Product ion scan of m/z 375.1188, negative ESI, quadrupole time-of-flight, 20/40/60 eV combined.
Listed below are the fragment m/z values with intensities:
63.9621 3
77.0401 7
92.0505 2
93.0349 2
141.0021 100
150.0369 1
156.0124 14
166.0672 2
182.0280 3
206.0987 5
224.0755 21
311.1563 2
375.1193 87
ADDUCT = [M-H]-
FORMULA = C19H21FN2O3S
SMILES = c1c(F)cccc1CNC(=O)C1CCCN(S(=O)(=O)c2ccccc2)C1
